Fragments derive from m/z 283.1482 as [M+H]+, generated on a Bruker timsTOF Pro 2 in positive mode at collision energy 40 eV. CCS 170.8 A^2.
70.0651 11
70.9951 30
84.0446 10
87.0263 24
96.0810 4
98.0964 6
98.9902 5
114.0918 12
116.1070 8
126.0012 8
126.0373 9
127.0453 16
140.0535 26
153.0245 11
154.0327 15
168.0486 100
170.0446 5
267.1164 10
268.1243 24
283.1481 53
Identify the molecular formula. C14H22N2O2S. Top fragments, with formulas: 268.1243 C13H20N2O2S+, 168.0486 C8H10NOS+, 154.0327 C7H8NOS+, 153.0245 C7H7NOS+, 140.0535 C7H10NS+, 127.0453 C6H9NS+, 114.0918 C6H12NO+, 70.0651 C4H8N+. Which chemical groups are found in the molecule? amide, morpholine, thiazole. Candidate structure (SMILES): Cc1nc(C(C)C)sc1C(=O)N1CC(C)OC(C)C1.
